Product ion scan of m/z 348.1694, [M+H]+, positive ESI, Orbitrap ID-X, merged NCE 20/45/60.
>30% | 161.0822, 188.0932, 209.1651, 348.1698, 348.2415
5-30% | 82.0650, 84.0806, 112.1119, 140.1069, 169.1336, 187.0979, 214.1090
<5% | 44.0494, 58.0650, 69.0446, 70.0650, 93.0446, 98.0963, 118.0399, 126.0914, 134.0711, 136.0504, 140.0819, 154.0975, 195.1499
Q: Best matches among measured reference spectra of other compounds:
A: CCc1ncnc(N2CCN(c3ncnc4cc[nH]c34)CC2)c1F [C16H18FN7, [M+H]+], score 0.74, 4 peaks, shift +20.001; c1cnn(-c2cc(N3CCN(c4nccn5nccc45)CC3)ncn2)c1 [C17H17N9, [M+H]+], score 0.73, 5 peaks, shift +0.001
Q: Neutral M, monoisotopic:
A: 347.1607
Q: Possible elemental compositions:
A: C16H22ClN7 (-1.1 ppm), C11H19F2N9O2 (-2.5 ppm), C19H20F3N3 (+3.4 ppm), C17H17N9 (+4.1 ppm); 24 CHNOPSFCl formulas within 5 ppm
Q: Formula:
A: C17H17N9
Q: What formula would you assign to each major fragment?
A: 214.1090 C11H12N5+; 188.0932 C9H10N5+; 187.0979 C10H11N4+; 70.0650 C4H8N+; 44.0494 C2H6N+
Q: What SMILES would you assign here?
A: c1cnn(-c2cc(N3CCN(c4ncnc5[nH]ccc45)CC3)ncn2)c1
